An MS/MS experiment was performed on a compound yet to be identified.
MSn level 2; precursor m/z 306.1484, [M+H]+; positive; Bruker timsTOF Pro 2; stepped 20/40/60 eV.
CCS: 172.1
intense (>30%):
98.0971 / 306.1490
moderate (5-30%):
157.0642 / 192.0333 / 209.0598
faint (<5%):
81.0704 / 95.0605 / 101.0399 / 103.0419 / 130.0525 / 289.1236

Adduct [M+H]+ -> M = 306.1484 - 1.0073 = 305.1411 Da
Formula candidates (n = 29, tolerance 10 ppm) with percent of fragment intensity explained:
C10H17F2N7O2 -0.2 ppm, 100%
C15H20ClN5 +1.3 ppm, 100%
C13H16FN7O +3.6 ppm, 100%
C13H19N7S -3.7 ppm, 100%
Fragments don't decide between C15H20ClN5 and C13H19N7S here. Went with C15H20ClN5 (+1.3 ppm, RDBE 8).
Diagnostic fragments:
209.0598 C9H10ClN4+, loss of C6H11N
192.0333 C9H7ClN3+, loss of C6H14N2
157.0642 C9H7N3+, loss of C6H14ClN2
98.0971 C6H12N+, loss of C9H9ClN4
95.0605 C5H7N2+, loss of C10H14ClN3
Fragment-to-structure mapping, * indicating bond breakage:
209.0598 *NCc1ccc(Cl)cc1-n1cncn1
192.0333 *Cc1ccc(Cl)cc1-n1cncn1
157.0642 *Cc1ccc(*)cc1-n1cncn1
98.0971 *C1CCNC(C)C1
Best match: CC1CC(NCc2ccc(Cl)cc2-n2cncn2)CCN1 [C15H20ClN5]
